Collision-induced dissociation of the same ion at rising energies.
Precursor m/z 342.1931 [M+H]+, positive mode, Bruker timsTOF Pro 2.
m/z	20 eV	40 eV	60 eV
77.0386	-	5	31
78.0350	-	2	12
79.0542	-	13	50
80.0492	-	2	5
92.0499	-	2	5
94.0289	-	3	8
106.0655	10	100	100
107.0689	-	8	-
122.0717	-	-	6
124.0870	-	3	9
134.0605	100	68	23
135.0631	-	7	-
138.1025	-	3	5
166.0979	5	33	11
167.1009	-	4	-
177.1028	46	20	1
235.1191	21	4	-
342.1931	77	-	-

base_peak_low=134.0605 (C8H8NO+); base_peak_high=106.0655 (C7H8N+)
Question: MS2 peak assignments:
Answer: 235.1191 C11H15N4O2+, 177.1028 C10H13N2O+, 166.0979 C8H12N3O+, 134.0605 C8H8NO+, 106.0655 C7H8N+, 78.0350 C5H4N+, 77.0386 C6H5+
Question: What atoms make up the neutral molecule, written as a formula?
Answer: C18H23N5O2
Question: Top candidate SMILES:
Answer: CN(C)c1nccc(C2CN(C(=O)c3cccn3C3CC3)CCO2)n1
